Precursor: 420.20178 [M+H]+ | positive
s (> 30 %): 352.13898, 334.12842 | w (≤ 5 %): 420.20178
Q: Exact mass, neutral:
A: 419.1944
Q: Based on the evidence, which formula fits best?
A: C22H29NO7
Q: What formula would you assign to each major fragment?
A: 352.13898 C17H22NO7+; 334.12842 C17H20NO6+
Q: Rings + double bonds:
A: 9
Q: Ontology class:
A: Amino acids, peptides, and analogues
Q: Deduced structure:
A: CCC(C)C(C(=O)O)N1Cc2c(OCC=C(C)C)c(C)c(OC)c(C(=O)O)c2C1=O
Q: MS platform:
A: Orbitrap ID-X
Q: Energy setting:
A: NCE 20
